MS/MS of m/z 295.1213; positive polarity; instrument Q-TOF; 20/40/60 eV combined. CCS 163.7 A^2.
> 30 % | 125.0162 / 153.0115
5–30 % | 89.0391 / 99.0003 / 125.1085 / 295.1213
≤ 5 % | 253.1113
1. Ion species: [M+H]+
2. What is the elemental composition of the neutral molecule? C15H19ClN2O2
3. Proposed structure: CC(=O)NCC1CCN(C(=O)c2ccc(C)cc2Cl)C1
